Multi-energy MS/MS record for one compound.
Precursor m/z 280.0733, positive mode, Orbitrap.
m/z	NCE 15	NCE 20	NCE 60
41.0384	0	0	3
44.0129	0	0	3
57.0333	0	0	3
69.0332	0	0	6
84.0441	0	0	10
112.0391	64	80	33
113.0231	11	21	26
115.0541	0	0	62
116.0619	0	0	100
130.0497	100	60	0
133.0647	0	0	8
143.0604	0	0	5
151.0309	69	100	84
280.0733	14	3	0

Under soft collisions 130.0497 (C5H8NO3+) leads; under hard collisions 116.0619 (C9H8+) leads.
1. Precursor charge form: [M+H]+
2. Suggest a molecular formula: C14H14ClNO3
3. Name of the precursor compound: 2-[(4-chloro-2,3-dihydro-1H-inden-1-yl)carbamoyl]cyclopropane-1-carboxylic acid
4. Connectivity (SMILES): O=C(O)C1CC1C(=O)NC1CCc2c(Cl)cccc21
